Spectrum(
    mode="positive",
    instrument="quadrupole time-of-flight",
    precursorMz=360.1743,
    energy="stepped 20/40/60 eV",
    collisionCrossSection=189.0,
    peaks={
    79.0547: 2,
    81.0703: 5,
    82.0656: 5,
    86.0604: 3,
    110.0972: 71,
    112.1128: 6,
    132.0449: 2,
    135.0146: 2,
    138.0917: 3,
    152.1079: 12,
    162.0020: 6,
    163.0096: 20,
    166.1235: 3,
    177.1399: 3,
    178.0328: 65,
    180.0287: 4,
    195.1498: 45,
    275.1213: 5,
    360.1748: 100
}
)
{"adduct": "[M+H]+", "neutral_mass": "359.1667", "formula": "C19H25N3O2S", "groups": "lactam; methoxy; tertiary amine; benzene ring; thiazole", "smiles": "COc1ccc2nc(CN3CCCC(N4CCCC4=O)CC3)sc2c1", "name": "1-{1-[(6-methoxy-1,3-benzothiazol-2-yl)methyl]azepan-4-yl}pyrrolidin-2-one"}
